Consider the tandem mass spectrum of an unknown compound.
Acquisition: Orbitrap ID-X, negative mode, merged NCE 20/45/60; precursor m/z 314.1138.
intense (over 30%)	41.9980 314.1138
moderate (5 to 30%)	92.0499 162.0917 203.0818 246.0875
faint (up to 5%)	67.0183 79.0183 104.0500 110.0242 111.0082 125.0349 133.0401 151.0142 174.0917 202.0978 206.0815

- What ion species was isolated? [M-H]-
- Assigned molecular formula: C16H17N3O4
- SMILES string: CCCC(=O)Nc1ccc(C(=O)NNC(=O)c2ccco2)cc1
- What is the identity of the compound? N-(4-{[2-(2-furoyl)hydrazino]carbonyl}phenyl)butanamide
